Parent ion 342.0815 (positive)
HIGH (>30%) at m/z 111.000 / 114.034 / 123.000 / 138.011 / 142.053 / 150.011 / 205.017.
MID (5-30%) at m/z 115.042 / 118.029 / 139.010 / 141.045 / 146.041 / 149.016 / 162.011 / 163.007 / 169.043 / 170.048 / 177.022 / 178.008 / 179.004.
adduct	[M+H]+
formula	C18H13ClFN3O
groups	amide, benzene ring, pyrazole, aryl fluoride, aryl chloride
smiles	c1(-n2cc(C(=O)N3CCc4ccc(F)cc43)cn2)ccccc1Cl
instrument	Bruker timsTOF Pro 2
collision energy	60 eV
ccs	179.2
